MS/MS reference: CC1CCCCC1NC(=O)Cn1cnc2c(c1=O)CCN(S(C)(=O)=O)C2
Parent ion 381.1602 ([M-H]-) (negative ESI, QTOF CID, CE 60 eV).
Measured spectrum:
strong (>30%): 63.9631 [O2S-] 78.9870 [CH3O2S-] 150.0685 [C7H8N3O-]
medium (5-30%): 121.0412 [C6H5N2O-] 122.0422 148.0515 [C7H6N3O-] 228.0448 [C8H10N3O3S-]
weak (<5%): 80.9798 108.0312 123.0559 [C6H7N2O-] 148.0491
CCS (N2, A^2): 190.0
